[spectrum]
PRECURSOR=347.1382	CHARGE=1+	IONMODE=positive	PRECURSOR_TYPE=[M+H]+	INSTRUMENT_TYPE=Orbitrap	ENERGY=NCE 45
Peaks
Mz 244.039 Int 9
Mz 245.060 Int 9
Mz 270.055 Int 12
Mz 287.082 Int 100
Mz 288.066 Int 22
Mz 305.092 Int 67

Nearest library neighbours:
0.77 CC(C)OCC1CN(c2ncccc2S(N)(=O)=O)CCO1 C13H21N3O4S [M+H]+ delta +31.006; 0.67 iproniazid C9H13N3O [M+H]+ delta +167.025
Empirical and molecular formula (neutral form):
C16H19ClN6O
Major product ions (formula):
305.092 C13H14ClN6O+, 288.066 C13H11ClN5O+, 287.082 C13H12ClN6+, 270.055 C13H9ClN5+, 244.039 C11H7ClN5+
Losses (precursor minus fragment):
C3H6 (propene) to 305.092
Substructures:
alcohol, aniline nitrogen, benzene ring, imidazole, pyrimidine, aryl chloride
Tentative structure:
CC(C)n1cnc2c(Nc3cccc(Cl)c3)nc(NCCO)nc21
